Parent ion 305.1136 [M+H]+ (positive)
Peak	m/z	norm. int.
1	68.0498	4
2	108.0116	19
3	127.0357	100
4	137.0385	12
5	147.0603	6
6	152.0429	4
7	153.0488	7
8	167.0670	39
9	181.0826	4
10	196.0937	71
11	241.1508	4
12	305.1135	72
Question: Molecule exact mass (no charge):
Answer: 304.1057
Question: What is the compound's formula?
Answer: C13H18F2N2O2S
Question: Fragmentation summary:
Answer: 196.0937 C11H12F2N+, 181.0826 C11H11F2+, 167.0670 C10H9F2+, 152.0429 C9H6F2+, 147.0603 C10H8F+, 127.0357 C7H5F2+, 108.0116 C2H6NO2S+, 68.0498 C4H6N+
Question: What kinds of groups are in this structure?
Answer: sulfonamide, benzene ring, piperidine, aryl fluoride
Question: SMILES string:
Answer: CN(C)S(=O)(=O)N1CCCC(c2cc(F)ccc2F)C1
Question: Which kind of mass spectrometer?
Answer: Bruker timsTOF Pro 2
Question: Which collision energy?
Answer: stepped 20/40/60 eV
Question: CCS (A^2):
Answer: 162.5
